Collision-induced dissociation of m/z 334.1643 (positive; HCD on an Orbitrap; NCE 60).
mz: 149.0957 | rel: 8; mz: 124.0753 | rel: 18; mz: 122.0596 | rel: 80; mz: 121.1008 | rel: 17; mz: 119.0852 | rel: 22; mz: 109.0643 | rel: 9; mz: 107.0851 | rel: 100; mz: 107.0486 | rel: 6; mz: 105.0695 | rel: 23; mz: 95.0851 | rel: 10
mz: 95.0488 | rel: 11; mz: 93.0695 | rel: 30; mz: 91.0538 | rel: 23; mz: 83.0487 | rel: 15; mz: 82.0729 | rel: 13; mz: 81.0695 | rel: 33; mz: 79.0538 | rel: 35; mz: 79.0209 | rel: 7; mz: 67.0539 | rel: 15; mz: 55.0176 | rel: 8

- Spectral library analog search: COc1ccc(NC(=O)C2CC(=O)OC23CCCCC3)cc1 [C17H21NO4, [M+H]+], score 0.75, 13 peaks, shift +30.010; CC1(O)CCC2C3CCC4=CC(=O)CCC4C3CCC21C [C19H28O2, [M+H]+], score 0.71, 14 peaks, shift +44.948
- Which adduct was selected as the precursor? [M+H]+
- Which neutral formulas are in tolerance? C18H23NO5 (-1.8 ppm), C14H19F4N5 (-1.9 ppm), C9H25F2N7S2 (-3.2 ppm), C19H27NS2 (-4.4 ppm); 17 CHNOPSFCl formulas within 5 ppm
- What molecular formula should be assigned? C18H23NO5
- What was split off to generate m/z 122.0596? C11H16O4
- Rings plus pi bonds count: 8
- Functional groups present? lactone; amide; methoxy; benzene ring
- Structure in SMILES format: COc1ccc(NC(=O)C2CC(=O)OC23CCOC(C)(C)C3)cc1
